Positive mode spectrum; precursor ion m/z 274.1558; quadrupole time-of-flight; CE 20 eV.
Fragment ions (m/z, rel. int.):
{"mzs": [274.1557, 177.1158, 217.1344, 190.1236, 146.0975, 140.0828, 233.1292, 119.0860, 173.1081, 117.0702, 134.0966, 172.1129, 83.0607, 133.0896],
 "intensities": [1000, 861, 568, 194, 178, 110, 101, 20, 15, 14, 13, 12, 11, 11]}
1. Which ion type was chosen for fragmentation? [M+H]+
2. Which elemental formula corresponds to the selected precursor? C15H20N3O2+
3. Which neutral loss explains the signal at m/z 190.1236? C3H4N2O
4. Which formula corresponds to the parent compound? C15H19N3O2
5. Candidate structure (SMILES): Cc1ccccc1C1CN(Cc2nonc2C)CCO1
6. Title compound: 4-[(4-methyl-1,2,5-oxadiazol-3-yl)methyl]-2-(2-methylphenyl)morpholine
